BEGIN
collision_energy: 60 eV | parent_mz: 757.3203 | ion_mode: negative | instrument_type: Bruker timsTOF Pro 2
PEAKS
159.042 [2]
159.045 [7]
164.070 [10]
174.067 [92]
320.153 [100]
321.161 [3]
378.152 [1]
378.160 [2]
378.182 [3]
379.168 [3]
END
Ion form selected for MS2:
[2M-H]-
Neutral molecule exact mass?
379.1644
Provide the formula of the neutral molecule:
C20H21N5O3
Canonical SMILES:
CCNC(=O)c1cccc(NC(=O)COc2ccc(-c3ncnn3C)cc2)c1
